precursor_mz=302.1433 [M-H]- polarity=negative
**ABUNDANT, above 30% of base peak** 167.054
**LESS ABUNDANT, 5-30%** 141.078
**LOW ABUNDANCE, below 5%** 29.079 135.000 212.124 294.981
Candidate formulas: C12H19F2N5O2 (-0.3 ppm), C7H20ClF2N9 (+2.5 ppm), C10H24F2N3O3P (-5.8 ppm), C10H21N7O2S (+9.3 ppm); 21 CHNOPSFCl formulas within 10 ppm
So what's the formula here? C12H19F2N5O2
MS2 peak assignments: 141.078 C5H9N4O-
Annotated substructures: methoxy; urea; piperidine
Give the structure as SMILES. COCc1nnc(CNC(=O)N2CCC(F)(F)CC2C)[nH]1
Which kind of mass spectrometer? Bruker timsTOF Pro 2
CE: 20 eV
CCS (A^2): 193.0
